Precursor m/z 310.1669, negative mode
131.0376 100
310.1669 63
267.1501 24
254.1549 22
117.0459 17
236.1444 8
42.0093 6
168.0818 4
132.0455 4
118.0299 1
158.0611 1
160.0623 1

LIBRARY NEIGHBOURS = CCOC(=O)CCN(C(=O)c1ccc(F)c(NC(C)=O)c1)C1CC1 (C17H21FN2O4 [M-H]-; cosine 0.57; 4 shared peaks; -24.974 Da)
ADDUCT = [M-H]-
NEUTRAL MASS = 311.1746
FORMULA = C17H21N5O
PRECURSOR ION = C17H20N5O-
SMILES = O=C(Nc1ccccc1-c1nn[nH]n1)C1CCC(C2CC2)CC1
INSTRUMENT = Orbitrap ID-X, MSn scans merged into one pseudo-MS2
COLLISION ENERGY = NCE 20/30/40/45/60 merged
